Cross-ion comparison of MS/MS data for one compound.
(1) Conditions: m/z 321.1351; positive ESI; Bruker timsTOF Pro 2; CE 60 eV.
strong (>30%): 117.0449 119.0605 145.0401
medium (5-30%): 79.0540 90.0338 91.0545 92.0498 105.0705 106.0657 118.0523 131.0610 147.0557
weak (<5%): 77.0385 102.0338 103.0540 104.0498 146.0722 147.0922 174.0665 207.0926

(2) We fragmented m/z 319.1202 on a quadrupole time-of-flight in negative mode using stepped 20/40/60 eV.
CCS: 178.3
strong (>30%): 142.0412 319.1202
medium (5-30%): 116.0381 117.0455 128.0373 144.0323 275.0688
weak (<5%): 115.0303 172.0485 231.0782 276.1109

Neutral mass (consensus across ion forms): 320.1278 from 321.1351 as [M+H]+; 320.1275 from 319.1202 as [M-H]-
FORMULA: C18H16N4O2
FRAGMENTS: from the [M+H]+ precursor, 147.0557 C8H7N2O+, 145.0401 C8H5N2O+, 119.0605 C7H7N2+, 118.0523 C7H6N2+, 117.0449 C7H5N2+
SMILES: C(=O)(c1c[nH]c2ncccc12)N1CCNC(=O)C1c1ccccc1
NAME: 3-phenyl-4-{1H-pyrrolo[2,3-b]pyridine-3-carbonyl}piperazin-2-one
